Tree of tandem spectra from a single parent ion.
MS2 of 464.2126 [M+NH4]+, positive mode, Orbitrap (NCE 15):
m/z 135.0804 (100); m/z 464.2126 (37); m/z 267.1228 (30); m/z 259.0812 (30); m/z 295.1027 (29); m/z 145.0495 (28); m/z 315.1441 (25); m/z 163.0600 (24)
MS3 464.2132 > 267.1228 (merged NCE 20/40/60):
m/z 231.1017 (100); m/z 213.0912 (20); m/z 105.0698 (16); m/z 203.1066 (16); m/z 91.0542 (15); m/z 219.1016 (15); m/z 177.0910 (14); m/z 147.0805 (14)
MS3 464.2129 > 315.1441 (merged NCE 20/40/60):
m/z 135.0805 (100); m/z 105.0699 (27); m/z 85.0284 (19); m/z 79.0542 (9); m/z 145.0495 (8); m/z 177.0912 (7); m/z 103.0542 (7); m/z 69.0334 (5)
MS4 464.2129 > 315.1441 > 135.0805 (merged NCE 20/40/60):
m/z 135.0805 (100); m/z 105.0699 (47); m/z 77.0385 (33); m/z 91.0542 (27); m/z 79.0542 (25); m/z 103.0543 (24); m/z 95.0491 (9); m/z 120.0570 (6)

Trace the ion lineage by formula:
C20H34NO11+ -(C6H15NO6)-> C14H19O5+
C20H34NO11+ -(C5H11NO4)-> C15H23O7+ -(C6H12O6)-> C9H11O+
{"formula": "C20H30O11", "class": "Organic oxygen compounds > Organooxygen compounds > Carbohydrates and carbohydrate conjugates", "np_class": "Shikimates and Phenylpropanoids; Phenylethanoids (C6-C2)", "smiles": "C1(COC2OCC(O)C(O)C2O)OC(OCCc2ccc(OC)cc2)C(O)C(O)C1O", "name": "2-(4-methoxyphenyl)ethyl 6-O-a-L-arabinopyranosyl-b-D-glucopyranoside"}
